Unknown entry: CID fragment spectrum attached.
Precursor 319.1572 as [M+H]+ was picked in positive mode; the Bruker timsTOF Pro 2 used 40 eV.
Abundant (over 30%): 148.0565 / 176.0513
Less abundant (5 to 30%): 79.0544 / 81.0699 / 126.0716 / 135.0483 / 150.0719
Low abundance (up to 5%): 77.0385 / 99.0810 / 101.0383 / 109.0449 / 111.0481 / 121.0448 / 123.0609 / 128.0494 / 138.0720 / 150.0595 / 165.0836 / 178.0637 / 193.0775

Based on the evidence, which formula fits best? C16H19FN4O2. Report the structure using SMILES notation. Cc1cc(F)cc(-n2cc(C(=O)NC3CCCOCC3)nn2)c1. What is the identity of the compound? 1-(3-fluoro-5-methylphenyl)-N-(oxepan-4-yl)-1H-1,2,3-triazole-4-carboxamide.
